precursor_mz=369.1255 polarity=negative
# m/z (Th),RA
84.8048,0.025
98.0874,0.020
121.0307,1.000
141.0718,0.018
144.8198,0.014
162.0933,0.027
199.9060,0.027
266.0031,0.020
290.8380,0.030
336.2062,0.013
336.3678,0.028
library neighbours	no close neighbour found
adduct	[M-H]-
neutral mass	370.1329
formula	C20H19FN2O4
smiles	O=C(C1CC(=O)N(c2ccc(F)cc2)C1)N1CCOc2cc(O)ccc2C1
instrument	Bruker timsTOF Pro 2
collision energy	stepped 20/40/60 eV
ccs	194.9
